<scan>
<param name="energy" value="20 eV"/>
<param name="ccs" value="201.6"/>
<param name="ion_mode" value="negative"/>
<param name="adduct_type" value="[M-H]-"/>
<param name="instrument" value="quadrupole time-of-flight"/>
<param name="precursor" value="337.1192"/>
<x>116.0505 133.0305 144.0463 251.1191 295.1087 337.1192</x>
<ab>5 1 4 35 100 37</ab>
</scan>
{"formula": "C19H18N2O4", "smiles": "CC(=O)N1c2ccccc2CC1C(=O)NCc1cccc(C(=O)O)c1"}
